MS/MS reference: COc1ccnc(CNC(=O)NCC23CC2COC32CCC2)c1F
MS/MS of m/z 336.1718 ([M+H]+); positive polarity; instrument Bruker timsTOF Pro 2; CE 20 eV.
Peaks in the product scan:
30-100%: 157.0781 [C7H10FN2O+] 183.0576 [C8H8FN2O2+]. 5-30%: 140.0516 [C7H7FNO+] 336.1726 [C17H23FN3O3+]. 0-5%: 136.1129 154.1232 [C9H16NO+].
Collision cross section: 182.0
